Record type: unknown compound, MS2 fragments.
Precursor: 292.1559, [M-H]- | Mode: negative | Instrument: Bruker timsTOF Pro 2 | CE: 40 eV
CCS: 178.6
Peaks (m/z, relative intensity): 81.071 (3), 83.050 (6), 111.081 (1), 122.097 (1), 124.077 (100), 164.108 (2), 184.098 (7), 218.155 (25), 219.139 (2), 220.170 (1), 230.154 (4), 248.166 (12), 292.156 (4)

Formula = C16H23NO4
Smiles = O=C(O)C1CN(C(=O)C2CCC3CC32)CC1C1CCOC1
